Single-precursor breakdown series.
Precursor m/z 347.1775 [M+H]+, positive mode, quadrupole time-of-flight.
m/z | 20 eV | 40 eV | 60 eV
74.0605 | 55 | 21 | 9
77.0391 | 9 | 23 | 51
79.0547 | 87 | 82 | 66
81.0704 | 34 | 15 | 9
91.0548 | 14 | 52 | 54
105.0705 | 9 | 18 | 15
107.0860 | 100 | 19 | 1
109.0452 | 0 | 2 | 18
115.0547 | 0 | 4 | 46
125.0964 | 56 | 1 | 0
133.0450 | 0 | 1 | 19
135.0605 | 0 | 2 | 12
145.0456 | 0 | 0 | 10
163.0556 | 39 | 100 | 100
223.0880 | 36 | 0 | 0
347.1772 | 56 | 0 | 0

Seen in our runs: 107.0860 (C8H11+) tops the low-energy scan, 163.0556 (C10H8FO+) tops the high-energy scan.
{"fragments": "223.0880 C11H12FN2O2+; 163.0556 C10H8FO+; 135.0605 C9H8F+; 133.0450 C9H6F+; 125.0964 C8H13O+; 115.0547 C9H7+; 109.0452 C7H6F+; 107.0860 C8H11+", "formula": "C19H23FN2O3", "smiles": "Cc1c(CNC(=O)NC2CCOC(C3CC3)C2)oc2ccc(F)cc12"}
